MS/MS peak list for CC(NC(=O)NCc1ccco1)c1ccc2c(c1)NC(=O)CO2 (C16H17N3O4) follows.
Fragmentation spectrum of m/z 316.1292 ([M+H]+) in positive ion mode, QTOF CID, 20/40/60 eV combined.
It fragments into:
mz,intensity,formula
91.0545,19,C7H7+
106.0655,5,C7H8N+
119.0496,12,C8H7O+
120.0536,6,
120.0813,6,C8H10N+
148.0763,15,C9H10NO+
176.0712,100,C10H10NO2+
